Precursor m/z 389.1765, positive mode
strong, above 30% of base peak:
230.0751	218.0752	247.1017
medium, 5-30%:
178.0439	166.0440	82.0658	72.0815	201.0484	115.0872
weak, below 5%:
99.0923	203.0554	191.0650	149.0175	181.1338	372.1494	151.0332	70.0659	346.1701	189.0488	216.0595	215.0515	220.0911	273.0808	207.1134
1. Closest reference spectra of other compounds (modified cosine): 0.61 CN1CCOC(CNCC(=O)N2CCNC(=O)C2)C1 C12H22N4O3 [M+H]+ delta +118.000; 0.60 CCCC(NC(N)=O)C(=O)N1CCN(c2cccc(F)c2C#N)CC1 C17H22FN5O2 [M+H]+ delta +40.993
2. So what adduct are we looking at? [M+H]+
3. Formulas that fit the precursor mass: C13H28N2O11 (-0.2 ppm), C18H24N6O2S (+2.8 ppm), C13H25ClN10S (+5.0 ppm); 102 CHNOPSFCl formulas within 10 ppm
4. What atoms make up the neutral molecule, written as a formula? C18H24N6O2S
5. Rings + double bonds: 10
6. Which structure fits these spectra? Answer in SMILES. CCCC(NC(N)=O)C(=O)N1CC2C(C1)C2Nc1ncnc2scc(C)c12
7. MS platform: Bruker timsTOF Pro 2
8. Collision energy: 40 eV
9. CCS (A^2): 194.0
